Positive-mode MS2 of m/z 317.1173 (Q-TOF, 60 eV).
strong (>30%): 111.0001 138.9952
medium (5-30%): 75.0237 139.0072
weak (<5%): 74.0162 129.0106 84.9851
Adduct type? [M+H]+
How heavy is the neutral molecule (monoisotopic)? 316.1091
List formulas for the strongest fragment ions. 138.9952 C7H4ClO+; 111.0001 C6H4Cl+; 75.0237 C6H3+; 74.0162 C6H2+
Molecular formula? C16H17ClN4O
Translate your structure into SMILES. O=C(c1ccc(Cl)cc1)N1CCCN(c2cnccn2)CC1
